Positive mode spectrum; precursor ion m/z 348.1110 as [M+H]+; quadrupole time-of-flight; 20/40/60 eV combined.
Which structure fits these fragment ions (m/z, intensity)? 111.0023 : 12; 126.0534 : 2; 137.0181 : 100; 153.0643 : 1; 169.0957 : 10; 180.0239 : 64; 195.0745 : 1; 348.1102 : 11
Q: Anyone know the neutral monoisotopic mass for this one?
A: 347.1028
Q: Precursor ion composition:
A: C13H17F3N5OS+
Q: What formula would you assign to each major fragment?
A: 169.0957 C6H12F3N2+
Q: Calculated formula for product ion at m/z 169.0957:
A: C6H12F3N2+
Q: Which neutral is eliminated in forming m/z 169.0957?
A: C7H5N3OS
Q: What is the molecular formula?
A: C13H16F3N5OS
Q: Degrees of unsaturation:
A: 7
Q: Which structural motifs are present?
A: tertiary amine; urea; piperazine; imidazole; thiazole; trifluoromethyl
Q: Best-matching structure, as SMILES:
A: O=C(NCc1cn2ccsc2n1)N1CCN(CC(F)(F)F)CC1
Q: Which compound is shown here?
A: N-({imidazo[2,1-b][1,3]thiazol-6-yl}methyl)-4-(2,2,2-trifluoroethyl)piperazine-1-carboxamide
